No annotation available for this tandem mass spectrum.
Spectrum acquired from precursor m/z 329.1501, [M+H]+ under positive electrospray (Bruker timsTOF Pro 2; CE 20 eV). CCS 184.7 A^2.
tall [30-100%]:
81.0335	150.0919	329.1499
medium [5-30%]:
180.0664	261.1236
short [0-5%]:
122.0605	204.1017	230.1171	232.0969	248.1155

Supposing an [M+H]+ ion, M works out to 329.1501 - 1.0073 = 328.1428 Da.
Searched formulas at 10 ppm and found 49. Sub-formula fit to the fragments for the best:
C11H20N8O2S -0.5 ppm, 100%
C18H20N2O4 +1.6 ppm, 100%
C13H21ClN6O2 +4.2 ppm, 100%
Rather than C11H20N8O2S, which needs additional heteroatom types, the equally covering C18H20N2O4 is selected (+1.6 ppm, RDBE 10).
Explained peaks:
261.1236 C14H17N2O3+, loss of C4H4O
180.0664 C9H10NO3+, loss of C9H11NO
150.0919 C9H12NO+, loss of C9H9NO3
81.0335 C5H5O+, loss of C13H16N2O3
These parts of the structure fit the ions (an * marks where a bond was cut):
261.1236 *CNC(=O)C1CC(=O)N(c2ccc(OCC)cc2)C1
180.0664 *C(=O)CC(*)C(=O)NCc1ccco1
150.0919 *CN(*)c1ccc(OCC)cc1
81.0335 *Cc1ccco1
This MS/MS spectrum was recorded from CCOc1ccc(N2CC(C(=O)NCc3ccco3)CC2=O)cc1, which has the formula C18H20N2O4.
